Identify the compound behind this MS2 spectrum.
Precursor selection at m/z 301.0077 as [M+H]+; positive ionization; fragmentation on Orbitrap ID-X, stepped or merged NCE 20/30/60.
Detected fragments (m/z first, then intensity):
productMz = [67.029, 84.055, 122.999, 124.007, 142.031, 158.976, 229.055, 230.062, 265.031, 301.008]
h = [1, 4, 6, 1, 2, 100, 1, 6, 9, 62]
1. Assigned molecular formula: C11H10Cl2N4S
2. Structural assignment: Nc1cc(N)nc(SCc2ccc(Cl)c(Cl)c2)n1
